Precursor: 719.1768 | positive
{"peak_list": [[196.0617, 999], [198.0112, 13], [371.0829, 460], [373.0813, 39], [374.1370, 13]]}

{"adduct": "[2M+Na]+", "formula": "C20H16N2O2S", "instrument": "Bruker timsTOF Pro 2", "collision_energy": "40 eV", "ccs": "254.9"}
